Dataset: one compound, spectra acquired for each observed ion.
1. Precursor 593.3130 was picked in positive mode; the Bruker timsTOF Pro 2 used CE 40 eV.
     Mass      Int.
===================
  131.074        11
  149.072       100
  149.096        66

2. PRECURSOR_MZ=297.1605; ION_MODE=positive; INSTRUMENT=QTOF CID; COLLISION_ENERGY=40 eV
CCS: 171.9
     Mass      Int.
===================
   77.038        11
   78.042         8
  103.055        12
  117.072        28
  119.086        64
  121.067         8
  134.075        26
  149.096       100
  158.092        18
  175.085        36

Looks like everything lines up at 296.1529 from 593.3130 as [2M+H]+; 296.1532 from 297.1605 as [M+H]+ neutral.
Q: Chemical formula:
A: C18H20N2O2
Q: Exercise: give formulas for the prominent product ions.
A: from the [2M+H]+ precursor, 149.096 C10H13O+, 149.072 C8H9N2O+, 131.074 C9H9N+
Q: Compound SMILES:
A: COc1ccc(C)cc1C(C)Nc1ccc2c(c1)C(=O)NC2
